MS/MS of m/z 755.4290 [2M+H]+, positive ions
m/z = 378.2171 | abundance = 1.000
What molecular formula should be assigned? C23H27N3O2
MS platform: Bruker timsTOF Pro 2
Collision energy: 20 eV
CCS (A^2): 264.3
